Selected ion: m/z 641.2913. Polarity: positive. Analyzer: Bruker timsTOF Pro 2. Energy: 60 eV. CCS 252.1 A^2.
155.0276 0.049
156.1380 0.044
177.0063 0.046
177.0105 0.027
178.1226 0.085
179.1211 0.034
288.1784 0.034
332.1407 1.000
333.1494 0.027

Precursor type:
[2M+Na]+
If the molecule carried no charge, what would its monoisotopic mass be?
309.1511
Formula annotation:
C15H23N3O2S
Any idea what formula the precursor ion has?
C30H46N6NaO4S2+
Structure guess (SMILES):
O=C(NCCc1nccs1)N1CCC(C2CCCO2)CC1
